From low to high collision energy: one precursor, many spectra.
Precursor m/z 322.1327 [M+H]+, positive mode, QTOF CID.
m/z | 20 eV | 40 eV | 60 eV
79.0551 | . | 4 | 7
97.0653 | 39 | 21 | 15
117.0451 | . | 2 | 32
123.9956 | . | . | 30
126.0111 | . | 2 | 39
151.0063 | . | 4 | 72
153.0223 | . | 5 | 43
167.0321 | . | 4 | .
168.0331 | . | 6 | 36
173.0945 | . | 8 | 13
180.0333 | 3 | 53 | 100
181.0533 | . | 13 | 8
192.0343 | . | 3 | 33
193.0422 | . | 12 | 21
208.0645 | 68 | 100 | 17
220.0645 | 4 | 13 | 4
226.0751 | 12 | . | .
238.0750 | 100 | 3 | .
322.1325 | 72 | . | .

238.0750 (C11H13ClN3O+) rules the low-energy spectrum, and 180.0333 (C8H7ClN3+) rules the high-energy one.
Main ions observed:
238.0750 C11H13ClN3O+, 226.0751 C10H13ClN3O+, 220.0645 C11H11ClN3+, 208.0645 C10H11ClN3+, 192.0343 C9H7ClN3+, 181.0533 C9H10ClN2+, 180.0333 C8H7ClN3+, 168.0331 C7H7ClN3+
What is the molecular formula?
C16H20ClN3O2
Can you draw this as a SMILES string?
C1OCCCC12CN(c1ncc(Cl)c(C)c1C#N)CC(C)O2
